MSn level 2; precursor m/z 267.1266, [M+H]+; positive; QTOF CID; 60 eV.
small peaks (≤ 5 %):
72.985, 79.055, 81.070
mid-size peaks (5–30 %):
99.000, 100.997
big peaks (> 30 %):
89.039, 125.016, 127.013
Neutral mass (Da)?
266.1186
Formula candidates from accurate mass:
C11H20ClFN2O2 (-1.5 ppm), C14H19ClN2O (+2.8 ppm), C9H16F6N2 (-9.2 ppm); 19 CHNOPSFCl formulas within 10 ppm
Formula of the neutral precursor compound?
C14H19ClN2O
Product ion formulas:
125.016 C7H6Cl+; 89.039 C7H5+
Please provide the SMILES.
NC(=O)C1(NCc2cccc(Cl)c2)CCCCC1
